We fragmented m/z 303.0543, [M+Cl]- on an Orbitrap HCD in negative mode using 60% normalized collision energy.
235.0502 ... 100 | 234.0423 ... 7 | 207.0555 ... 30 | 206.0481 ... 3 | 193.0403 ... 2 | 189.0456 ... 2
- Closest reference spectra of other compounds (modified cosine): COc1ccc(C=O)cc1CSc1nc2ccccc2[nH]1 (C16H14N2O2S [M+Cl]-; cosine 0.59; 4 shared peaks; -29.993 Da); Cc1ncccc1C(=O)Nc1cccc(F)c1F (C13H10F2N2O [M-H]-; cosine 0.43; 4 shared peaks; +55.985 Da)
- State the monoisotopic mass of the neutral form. 268.0848
- Determine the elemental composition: C15H12N2O3
- Peak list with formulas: 235.0502 C14H7N2O2-, 234.0423 C14H6N2O2-, 207.0555 C13H7N2O-
- Molecule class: Organoheterocyclic compounds > Isoquinolines and derivatives > Isoquinolones and derivatives
- Proposed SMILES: COC(=O)c1[nH]c(=O)c2ccccc2c1-c1ccc[nH]1
